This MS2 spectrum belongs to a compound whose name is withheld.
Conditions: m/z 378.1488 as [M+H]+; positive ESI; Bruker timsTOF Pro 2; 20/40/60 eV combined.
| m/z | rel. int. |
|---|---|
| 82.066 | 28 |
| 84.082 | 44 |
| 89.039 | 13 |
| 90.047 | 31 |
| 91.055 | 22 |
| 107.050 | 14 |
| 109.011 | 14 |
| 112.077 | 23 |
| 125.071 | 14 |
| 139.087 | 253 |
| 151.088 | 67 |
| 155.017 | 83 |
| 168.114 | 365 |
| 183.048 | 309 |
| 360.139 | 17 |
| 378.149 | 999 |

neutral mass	377.1409
precursor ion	C18H24N3O4S+
formula	C18H23N3O4S
smiles	CCS(=O)(=O)c1cccc(CC(=O)N2CCCC(c3nc(C)no3)C2)c1
